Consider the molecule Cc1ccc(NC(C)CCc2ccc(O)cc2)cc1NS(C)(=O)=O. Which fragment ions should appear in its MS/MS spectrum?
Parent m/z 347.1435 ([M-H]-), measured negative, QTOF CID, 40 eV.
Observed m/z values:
dominant (>30%):
78.9862 [CH3O2S-] 119.0502 [C8H7O-] 198.0464 [C8H10N2O2S-] 269.1674 [C17H21N2O-] 347.1426 [C18H23N2O3S-]
intermediate (5-30%):
76.9705 [CHO2S-] 106.0409 [C7H6O-] 106.0442 119.0605 [C7H7N2-] 121.0680 121.0775 [C7H9N2-] 268.1593 [C17H20N2O-]
minor (<5%):
121.0748 283.1863
